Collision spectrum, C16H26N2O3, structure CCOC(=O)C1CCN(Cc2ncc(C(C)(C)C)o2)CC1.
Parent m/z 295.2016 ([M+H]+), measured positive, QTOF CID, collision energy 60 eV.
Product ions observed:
- large, >30%: 99.0445 [C5H7O2+] 142.0868 [C7H12NO2+]
- medium, 5-30%: 81.0338 [C5H5O+] 84.0811 [C5H10N+] 94.0653 [C6H8N+] 96.0811 [C6H10N+] 112.0763 [C6H10NO+] 124.0762 [C7H10NO+] 127.0758 [C7H11O2+] 170.1178 [C9H16NO2+]
- small, <5%: 69.0702 [C5H9+] 77.0390 [C6H5+] 79.0550 [C6H7+] 80.0498 [C5H6N+] 81.0577 [C5H7N+] 114.0917 [C6H12NO+]
CCS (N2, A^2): 179.8
